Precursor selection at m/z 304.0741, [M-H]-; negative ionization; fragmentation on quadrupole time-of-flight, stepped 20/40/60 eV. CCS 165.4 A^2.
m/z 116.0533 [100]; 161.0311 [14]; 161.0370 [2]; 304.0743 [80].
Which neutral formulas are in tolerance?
C8H20ClN3O5S (+0.5 ppm), C12H14F3N3OS (+1.3 ppm), C14H15ClF3NO (+6.4 ppm); 55 CHNOPSFCl formulas within 10 ppm
Give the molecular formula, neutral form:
C12H14F3N3OS
Which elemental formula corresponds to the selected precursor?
C12H13F3N3OS-
Substructure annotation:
urea; thioether; pyridine; trifluoromethyl
SMILES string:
C1CSCCCN1C(=O)Nc1cccc(C(F)(F)F)n1
